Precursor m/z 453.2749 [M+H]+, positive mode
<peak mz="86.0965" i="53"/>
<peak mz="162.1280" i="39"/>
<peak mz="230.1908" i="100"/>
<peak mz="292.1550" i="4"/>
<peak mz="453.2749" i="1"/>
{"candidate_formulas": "C27H36N2O4 (+0.3 ppm), C15H36F4N8OS (+1.6 ppm), C20H33FN8O3 (+3.7 ppm); 42 CHNOPSFCl formulas within 5 ppm", "formula": "C27H36N2O4", "class": "Organoheterocyclic compounds > Piperidines > Phenylpiperidines", "smiles": "CCOc1cc(CC(=O)NC(CC(C)C)c2ccccc2N2CCCCC2)ccc1C(=O)O", "name": "Repaglinide", "reported_from": "Salvia regla", "instrument": "Orbitrap ID-X", "collision_energy": "NCE 30"}
